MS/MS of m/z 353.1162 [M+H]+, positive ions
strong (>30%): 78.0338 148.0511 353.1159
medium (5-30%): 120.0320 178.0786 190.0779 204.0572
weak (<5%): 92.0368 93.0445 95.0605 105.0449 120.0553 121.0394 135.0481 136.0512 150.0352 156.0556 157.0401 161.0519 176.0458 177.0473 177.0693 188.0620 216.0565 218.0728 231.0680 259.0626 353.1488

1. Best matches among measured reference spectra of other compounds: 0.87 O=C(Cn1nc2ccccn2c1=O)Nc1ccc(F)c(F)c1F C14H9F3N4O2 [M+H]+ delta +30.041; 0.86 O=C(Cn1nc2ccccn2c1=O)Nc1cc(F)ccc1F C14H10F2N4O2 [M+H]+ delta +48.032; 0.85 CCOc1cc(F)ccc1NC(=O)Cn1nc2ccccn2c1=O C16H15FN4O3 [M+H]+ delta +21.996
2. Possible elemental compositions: C15H22ClFO6 (+0.1 ppm), C16H20N2O5S (-1.0 ppm), C17H13FN6O2 (+1.5 ppm), C8H16F4N6O5 (-8.3 ppm); 100 CHNOPSFCl formulas within 10 ppm
3. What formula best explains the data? C17H13FN6O2
4. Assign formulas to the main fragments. 204.0572 C10H7FN3O+, 190.0779 C10H9FN3+, 178.0786 C9H9FN3+, 176.0458 C8H6N3O2+
5. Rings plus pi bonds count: 14
6. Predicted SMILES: O=C(Cn1nc2ccccn2c1=O)Nc1ccc(-n2cccn2)c(F)c1
7. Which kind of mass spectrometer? Bruker timsTOF Pro 2
8. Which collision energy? 20/40/60 eV combined
9. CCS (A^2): 187.2
